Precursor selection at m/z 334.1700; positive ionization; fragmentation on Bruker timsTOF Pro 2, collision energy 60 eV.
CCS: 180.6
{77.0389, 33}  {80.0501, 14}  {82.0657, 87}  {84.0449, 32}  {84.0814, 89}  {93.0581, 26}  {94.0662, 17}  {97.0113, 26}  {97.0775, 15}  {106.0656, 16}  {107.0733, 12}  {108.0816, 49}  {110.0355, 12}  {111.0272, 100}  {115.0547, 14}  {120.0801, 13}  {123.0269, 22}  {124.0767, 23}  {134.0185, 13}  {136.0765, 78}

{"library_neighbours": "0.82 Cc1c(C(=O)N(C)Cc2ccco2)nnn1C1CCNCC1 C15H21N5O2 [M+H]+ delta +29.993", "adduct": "[M+H]+", "formula": "C16H23N5OS", "diagnostic_ions": "84.0814 = tetrahydropyridinium (piperidine type)", "rdbe": "8", "smiles": "Cc1c(C(=O)N(C)CCc2cccs2)nnn1C1CCNCC1"}
